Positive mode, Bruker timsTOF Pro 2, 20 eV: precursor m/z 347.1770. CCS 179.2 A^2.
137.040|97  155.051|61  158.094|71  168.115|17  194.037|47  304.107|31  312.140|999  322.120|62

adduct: [M+NH4]+
formula: C19H20FNO3
fragments: 312.140 C19H19FNO2+; 155.051 C8H8FO2+; 137.040 C8H6FO+
smiles: CC(C)(C#N)c1ccccc1COc1c(CO)cc(F)cc1CO
